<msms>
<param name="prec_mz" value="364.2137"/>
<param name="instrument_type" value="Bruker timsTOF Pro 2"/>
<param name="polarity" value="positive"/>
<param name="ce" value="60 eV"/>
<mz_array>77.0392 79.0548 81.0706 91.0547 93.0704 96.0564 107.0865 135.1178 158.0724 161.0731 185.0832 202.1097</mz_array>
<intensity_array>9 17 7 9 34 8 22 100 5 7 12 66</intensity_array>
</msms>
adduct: [M+H]+
formula: C21H25N5O
groups: amide, pyrazole, pyrimidine
smiles: O=C(Nc1cc(C2CC2)nn1-c1ncccn1)C1C2CC3CC(C2)CC1C3
